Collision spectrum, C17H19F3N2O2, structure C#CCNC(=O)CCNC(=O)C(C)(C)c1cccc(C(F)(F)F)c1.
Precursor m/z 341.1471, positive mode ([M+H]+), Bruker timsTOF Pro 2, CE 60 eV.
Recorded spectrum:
(109.0454) 8
(159.0422) 100
(187.0736) 17 C10H10F3+
